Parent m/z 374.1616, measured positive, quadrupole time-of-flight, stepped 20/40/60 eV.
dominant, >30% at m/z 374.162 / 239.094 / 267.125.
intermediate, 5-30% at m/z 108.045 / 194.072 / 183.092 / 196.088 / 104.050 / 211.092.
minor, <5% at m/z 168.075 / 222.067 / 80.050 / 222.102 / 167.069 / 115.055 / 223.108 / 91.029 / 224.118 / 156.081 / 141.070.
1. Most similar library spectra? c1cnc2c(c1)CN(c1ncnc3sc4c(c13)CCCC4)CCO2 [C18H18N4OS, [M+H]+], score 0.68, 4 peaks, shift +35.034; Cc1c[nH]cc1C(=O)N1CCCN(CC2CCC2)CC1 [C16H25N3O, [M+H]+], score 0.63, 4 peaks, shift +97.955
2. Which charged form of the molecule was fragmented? [M+H]+
3. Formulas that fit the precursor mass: C15H24ClF4N3O (-0.2 ppm), C12H21FN9O2P (+0.9 ppm), C21H19N5O2 (+1.2 ppm), C21H24FNO2S (+8.4 ppm); 73 CHNOPSFCl formulas within 10 ppm
4. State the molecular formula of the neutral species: C21H19N5O2
5. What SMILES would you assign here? CCn1ncc2c(C(=O)NCc3ccc(O)nc3)cc(-c3ccccc3)nc21
6. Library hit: 1-ethyl-N-[(6-hydroxypyridin-3-yl)methyl]-6-phenyl-1H-pyrazolo[3,4-b]pyridine-4-carboxamide
